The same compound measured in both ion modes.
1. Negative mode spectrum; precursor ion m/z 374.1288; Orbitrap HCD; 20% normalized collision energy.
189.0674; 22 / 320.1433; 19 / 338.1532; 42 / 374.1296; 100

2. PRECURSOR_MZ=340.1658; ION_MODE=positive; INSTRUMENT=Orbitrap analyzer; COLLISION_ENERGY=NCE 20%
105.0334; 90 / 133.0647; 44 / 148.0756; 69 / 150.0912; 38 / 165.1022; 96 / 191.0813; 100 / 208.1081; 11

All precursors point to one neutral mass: 339.1594 from 374.1288 as [M+Cl]-, 339.1585 from 340.1658 as [M+H]+.
Suggest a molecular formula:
C19H21N3O3
What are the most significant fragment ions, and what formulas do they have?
from the [M+Cl]- precursor, 338.1532 C19H20N3O3-; 320.1433 C19H18N3O2-; 189.0674 C10H9N2O2-
Report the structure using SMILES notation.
O=C(NCCNC(=O)c1ccccc1)NC1c2ccccc2CC1O
